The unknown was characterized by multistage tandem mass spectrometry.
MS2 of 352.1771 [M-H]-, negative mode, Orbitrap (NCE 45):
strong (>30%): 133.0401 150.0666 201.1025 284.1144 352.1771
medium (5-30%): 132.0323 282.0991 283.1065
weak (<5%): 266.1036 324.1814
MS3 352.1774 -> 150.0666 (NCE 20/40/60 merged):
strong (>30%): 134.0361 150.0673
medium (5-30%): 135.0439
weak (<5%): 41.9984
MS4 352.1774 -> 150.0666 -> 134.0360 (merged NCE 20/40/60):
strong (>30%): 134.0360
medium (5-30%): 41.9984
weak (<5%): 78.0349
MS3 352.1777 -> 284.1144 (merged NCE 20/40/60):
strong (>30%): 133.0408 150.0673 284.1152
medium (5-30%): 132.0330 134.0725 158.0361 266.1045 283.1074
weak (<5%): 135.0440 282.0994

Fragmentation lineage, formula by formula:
C19H22N5O2- -(C12H14N2O)-> C7H8N3O- -(CH4)-> C6H4N3O-
C19H22N5O2- -(C5H8)-> C14H14N5O2-
Formula: C19H23N5O2
Smiles: CC(C)c1cc(NC(=O)c2ccc3c(c2)[nH]c(=O)n3C2CCCC2)n[nH]1
